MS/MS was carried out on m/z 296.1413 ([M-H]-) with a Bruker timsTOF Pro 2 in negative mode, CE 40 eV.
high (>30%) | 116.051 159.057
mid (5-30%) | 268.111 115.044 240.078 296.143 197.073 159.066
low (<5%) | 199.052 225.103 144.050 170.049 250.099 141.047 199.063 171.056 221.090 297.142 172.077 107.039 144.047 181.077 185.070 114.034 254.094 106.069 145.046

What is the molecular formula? C17H19N3O2
Which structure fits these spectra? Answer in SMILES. O=C1CCC(NC(=O)c2ccc3cc[nH]c3c2)C2(CCC2)N1
Compound: N-{6-oxo-5-azaspiro[3.5]nonan-9-yl}-1H-indole-6-carboxamide
